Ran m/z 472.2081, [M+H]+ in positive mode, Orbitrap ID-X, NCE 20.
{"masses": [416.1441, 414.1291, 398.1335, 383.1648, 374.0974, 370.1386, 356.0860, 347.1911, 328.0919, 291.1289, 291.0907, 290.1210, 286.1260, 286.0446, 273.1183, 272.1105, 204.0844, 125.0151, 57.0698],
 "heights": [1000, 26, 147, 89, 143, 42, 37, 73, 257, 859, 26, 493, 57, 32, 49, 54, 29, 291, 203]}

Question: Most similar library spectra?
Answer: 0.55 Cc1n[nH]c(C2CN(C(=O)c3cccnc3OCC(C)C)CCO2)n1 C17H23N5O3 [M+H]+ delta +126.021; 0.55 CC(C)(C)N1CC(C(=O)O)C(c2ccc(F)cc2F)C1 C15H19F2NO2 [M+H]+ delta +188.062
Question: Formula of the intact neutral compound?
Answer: C27H34ClNO2S
Question: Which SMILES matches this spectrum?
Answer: CC(C)c1ccc2c(c1)c(SC(C)(C)C)c(CC(C)(C)C(=O)O)n2Cc1ccc(Cl)cc1
